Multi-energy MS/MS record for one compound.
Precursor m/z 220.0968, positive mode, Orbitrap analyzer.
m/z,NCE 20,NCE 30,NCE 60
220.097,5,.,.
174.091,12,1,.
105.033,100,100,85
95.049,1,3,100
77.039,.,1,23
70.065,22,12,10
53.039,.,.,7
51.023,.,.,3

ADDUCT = [M+H]+
FORMULA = C12H13NO3
SMILES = O=C(O)C1CCCN1C(=O)c1ccccc1
